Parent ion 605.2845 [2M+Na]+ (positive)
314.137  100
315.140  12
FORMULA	C16H21NO4
PRECURSOR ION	C32H42N2NaO8+
INSTRUMENT	Bruker timsTOF Pro 2
COLLISION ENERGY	20 eV
CCS	227.6
